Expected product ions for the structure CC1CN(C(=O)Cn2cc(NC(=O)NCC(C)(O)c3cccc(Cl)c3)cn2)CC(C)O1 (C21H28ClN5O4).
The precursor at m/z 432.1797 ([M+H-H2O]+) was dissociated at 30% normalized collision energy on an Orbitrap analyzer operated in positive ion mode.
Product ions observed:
[98.096] 8, [130.065] 22, [131.068] 12, [168.058] 100, [182.093] 29, [207.088] 6, [265.130] 60.
